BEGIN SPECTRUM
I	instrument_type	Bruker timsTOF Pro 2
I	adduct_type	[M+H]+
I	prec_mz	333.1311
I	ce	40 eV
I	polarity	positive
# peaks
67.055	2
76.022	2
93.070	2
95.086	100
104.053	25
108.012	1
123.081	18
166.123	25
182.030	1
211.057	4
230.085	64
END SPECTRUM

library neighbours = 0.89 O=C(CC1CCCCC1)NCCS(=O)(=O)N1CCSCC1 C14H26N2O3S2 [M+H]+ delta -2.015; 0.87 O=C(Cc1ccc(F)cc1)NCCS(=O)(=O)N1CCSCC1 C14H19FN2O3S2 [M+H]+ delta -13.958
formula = C14H24N2O3S2
fragments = 230.085 C10H16NO3S+, 166.123 C10H16NO+, 123.081 C8H11O+, 104.053 C4H10NS+, 95.086 C7H11+
smiles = O=C(NCCS(=O)(=O)N1CCSCC1)C1CC2CCC1C2
